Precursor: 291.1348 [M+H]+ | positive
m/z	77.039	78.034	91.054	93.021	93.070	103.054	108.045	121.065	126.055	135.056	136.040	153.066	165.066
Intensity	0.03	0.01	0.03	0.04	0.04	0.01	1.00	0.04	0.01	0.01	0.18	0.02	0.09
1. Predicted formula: C15H18N2O4
2. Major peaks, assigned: 165.066 C8H9N2O2+; 136.040 C7H6NO2+; 121.065 C8H9O+; 108.045 C6H6NO+; 93.070 C7H9+; 93.021 C5H3NO+; 91.054 C7H7+; 77.039 C6H5+
3. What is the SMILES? COc1ccnc(C(=O)N2CCC3(CC2)CC3C(=O)O)c1
4. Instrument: Bruker timsTOF Pro 2
5. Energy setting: 40 eV
6. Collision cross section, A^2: 162.3
